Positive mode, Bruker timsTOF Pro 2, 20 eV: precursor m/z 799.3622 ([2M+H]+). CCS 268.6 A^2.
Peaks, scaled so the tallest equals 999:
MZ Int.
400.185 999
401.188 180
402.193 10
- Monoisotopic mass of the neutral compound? 399.1770
- Formula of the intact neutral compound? C19H24F3N3O3
